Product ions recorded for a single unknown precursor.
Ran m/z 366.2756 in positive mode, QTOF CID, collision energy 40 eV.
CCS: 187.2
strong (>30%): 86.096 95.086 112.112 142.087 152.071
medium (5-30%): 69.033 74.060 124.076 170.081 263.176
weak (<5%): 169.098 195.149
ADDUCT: [M+H]+
PRECURSOR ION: C20H36N3O3+
FRAGMENTS: 152.071 C8H10NO2+, 95.086 C7H11+, 86.096 C5H12N+
FORMULA: C20H35N3O3
RDBE: 5
GROUPS: amide, alcohol, tertiary amine, piperidine
SMILES: N(CC1(N2CCCCC2)CCCCC1)C(=O)C(NC(=O)C1CC1)C(C)O
NAME: 2-(cyclopropylformamido)-3-hydroxy-N-{[1-(piperidin-1-yl)cyclohexyl]methyl}butanamide
